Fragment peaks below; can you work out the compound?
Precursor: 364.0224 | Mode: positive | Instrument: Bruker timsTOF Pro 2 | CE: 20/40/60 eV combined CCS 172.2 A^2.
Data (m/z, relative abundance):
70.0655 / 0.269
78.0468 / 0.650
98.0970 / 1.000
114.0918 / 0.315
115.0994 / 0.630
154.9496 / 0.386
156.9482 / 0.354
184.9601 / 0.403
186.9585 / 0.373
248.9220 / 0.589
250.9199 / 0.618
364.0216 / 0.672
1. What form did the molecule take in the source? [M+H]+
2. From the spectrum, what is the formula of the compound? C13H18BrNO4S
3. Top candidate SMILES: COc1ccc(S(=O)(=O)N2CC(C)OC(C)C2)cc1Br
4. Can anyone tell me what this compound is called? 4-(3-bromo-4-methoxybenzenesulfonyl)-2,6-dimethylmorpholine
